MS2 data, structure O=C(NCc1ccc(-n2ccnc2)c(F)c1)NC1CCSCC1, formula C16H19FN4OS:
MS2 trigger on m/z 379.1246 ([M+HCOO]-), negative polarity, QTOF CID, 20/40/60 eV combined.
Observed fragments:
[116.0538,114]
[141.0461,74]
[161.0526,188]
[216.0579,110]
[287.1310,79]
[313.1132,46]
[333.1191,1000]
[379.1247,47]
CCS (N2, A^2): 195.0
